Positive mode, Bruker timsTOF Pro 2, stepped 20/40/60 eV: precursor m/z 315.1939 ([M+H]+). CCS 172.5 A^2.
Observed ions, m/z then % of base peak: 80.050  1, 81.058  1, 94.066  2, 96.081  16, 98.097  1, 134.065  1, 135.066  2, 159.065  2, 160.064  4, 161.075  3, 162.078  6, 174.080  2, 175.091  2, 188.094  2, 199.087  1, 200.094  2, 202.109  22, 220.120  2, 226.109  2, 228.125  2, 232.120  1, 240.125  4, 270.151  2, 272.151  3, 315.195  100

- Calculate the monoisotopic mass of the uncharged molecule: 314.1855
- Formulas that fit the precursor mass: C14H27N4O2P (-1.7 ppm), C16H22N6O (+3.5 ppm), C20H26O3 (-5.0 ppm), C16H30N2S2 (+5.0 ppm), C13H26N6OS (-7.2 ppm); 22 CHNOPSFCl formulas within 10 ppm
- Neutral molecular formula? C16H22N6O
- Precursor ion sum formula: C16H23N6O+
- Connectivity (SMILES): CN1CCC2OCCN(c3ncnc4c3ncn4C3CC3)C2C1
